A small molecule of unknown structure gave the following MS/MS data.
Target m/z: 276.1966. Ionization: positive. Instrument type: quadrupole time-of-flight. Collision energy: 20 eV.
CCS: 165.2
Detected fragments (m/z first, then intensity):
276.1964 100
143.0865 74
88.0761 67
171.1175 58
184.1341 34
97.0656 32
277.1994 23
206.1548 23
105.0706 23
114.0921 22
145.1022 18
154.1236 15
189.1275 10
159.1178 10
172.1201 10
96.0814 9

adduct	[M+H]+
neutral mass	275.1885
precursor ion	C17H26NO2+
fragments	171.1175 C13H15+; 143.0865 C11H11+; 88.0761 C4H10NO+
formula	C17H25NO2
rdbe	6
groups	amide; benzene ring
smiles	Cc1ccccc1C1(CNC(=O)C(C)C)CCOCC1
